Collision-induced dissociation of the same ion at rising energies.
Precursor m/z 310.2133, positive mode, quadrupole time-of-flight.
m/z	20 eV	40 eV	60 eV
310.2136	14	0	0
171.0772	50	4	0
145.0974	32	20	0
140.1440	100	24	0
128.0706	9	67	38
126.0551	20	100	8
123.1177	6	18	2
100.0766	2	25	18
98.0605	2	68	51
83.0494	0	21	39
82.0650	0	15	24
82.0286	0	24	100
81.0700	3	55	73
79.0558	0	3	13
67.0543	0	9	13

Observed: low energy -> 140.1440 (C9H18N+) base peak; high energy -> 82.0286 (C4H4NO+) base peak.
Question: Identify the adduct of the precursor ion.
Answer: [M+H]+
Question: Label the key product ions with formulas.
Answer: 171.0772 C7H11N2O3+, 145.0974 C6H13N2O2+, 140.1440 C9H18N+, 128.0706 C6H10NO2+, 126.0551 C6H8NO2+, 123.1177 C9H15+, 100.0766 C5H10NO+, 98.0605 C5H8NO+
Question: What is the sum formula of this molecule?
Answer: C16H27N3O3
Question: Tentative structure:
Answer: NC(=O)C1CCC(CNC(=O)NC2CC2C2CCCCC2)O1
